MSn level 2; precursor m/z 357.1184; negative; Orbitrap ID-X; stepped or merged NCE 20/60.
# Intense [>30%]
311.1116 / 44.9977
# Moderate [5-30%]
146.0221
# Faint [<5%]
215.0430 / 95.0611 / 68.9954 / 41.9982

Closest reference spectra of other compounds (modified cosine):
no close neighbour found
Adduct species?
[M+HCOO]-
What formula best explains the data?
C14H15F3N4O
Precursor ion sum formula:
C15H16F3N4O3-
Exercise: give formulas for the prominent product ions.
311.1116 C14H14F3N4O-; 146.0221 C6H3F3N-; 95.0611 C5H7N2-
Which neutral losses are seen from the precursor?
CH2O2 (formic acid from the adduct) to 311.1116
Enter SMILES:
Cc1c(C(=O)NC(C)c2ccc(C(F)(F)F)nc2)cnn1C
